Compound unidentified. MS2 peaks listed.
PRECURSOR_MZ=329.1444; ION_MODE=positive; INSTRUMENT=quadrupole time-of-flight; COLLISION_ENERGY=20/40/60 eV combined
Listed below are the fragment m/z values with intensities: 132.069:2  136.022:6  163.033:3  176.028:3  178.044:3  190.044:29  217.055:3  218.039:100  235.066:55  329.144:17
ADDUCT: [M+H]+
NEUTRAL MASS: 328.1358
PRECURSOR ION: C17H21N4OS+
FRAGMENTS: 235.066 C10H11N4OS+, 218.039 C10H8N3OS+, 217.055 C10H9N4S+, 190.044 C9H8N3S+, 178.044 C8H8N3S+, 176.028 C8H6N3S+, 136.022 C7H6NS+
FORMULA: C17H20N4OS
RDBE: 10
GROUPS: amide; thioether; benzene ring; alkyne
SMILES: C#CC(CC)(CC)NC(=O)CSc1nncn1-c1ccccc1
